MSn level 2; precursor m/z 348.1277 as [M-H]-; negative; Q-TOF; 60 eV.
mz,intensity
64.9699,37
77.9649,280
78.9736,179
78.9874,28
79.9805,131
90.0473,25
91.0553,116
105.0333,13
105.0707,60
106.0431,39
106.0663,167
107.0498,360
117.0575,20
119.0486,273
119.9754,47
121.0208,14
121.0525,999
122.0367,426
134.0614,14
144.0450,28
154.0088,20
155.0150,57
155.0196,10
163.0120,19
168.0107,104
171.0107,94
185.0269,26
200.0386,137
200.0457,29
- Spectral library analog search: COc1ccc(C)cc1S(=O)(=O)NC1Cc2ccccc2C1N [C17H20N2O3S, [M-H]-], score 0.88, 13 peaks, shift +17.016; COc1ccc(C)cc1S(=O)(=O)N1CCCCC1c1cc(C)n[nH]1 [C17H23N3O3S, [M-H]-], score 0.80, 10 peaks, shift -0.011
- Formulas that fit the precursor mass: C18H23NO4S (+0.6 ppm), C9H22F2N5O5P (+6.6 ppm), C15H27NO4S2 (-9.1 ppm); 62 CHNOPSFCl formulas within 10 ppm
- What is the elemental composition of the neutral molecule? C18H23NO4S
- What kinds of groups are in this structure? alcohol; methoxy; sulfonamide; benzene ring
- Name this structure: N-[1-hydroxy-3-(2-methylphenyl)propan-2-yl]-2-methoxy-5-methylbenzene-1-sulfonamide
- Annotated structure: COc1ccc(C)cc1S(=O)(=O)NC(CO)Cc1ccccc1C
